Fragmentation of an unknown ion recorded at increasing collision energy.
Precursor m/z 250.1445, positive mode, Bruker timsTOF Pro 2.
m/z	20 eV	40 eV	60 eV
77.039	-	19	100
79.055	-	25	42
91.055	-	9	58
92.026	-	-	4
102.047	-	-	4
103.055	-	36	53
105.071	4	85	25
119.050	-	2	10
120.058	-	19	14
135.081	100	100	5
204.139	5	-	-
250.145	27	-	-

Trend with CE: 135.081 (C9H11O+) dominant early, 77.039 (C6H5+) dominant late.
{"adduct": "[M+H]+", "fragments": "135.081 C9H11O+, 120.058 C8H8O+, 105.071 C8H9+, 103.055 C8H7+, 91.055 C7H7+, 79.055 C6H7+, 77.039 C6H5+", "formula": "C14H19NO3", "smiles": "COc1ccc(CCN2CCCC2C(=O)O)cc1"}
